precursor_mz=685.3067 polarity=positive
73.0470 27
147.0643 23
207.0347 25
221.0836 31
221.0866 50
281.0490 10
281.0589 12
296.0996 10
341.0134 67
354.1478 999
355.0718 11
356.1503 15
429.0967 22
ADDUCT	[2M+Na]+
FORMULA	C19H22FNO3
RDBE	9
SMILES	COc1ccc(CCC(=O)N(C)Cc2ccccc2F)cc1OC
INSTRUMENT	Bruker timsTOF Pro 2
COLLISION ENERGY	40 eV
CCS	243.4
